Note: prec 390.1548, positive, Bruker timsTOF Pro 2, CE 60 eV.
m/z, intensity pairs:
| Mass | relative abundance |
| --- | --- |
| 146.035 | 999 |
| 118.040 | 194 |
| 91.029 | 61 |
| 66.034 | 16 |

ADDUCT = [M+H]+
NEUTRAL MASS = 389.1463
PRECURSOR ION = C19H19F3N5O+
FRAGMENTS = 146.035 C7H4N3O+; 118.040 C6H4N3+; 91.029 C5H3N2+
FORMULA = C19H18F3N5O
RDBE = 12
GROUPS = amide, tertiary amine, benzene ring, piperazine, pyrazole, pyrimidine, trifluoromethyl
SMILES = O=C(c1cnn2cccnc12)N1CCN(Cc2cccc(C(F)(F)F)c2)CC1
